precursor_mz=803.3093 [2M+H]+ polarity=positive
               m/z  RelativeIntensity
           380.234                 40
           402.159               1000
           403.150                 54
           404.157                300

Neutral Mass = 401.1506
Formula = C21H24ClN3O3
Rdbe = 11
Instrument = Bruker timsTOF Pro 2
Collision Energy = 20 eV
Ccs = 279.8
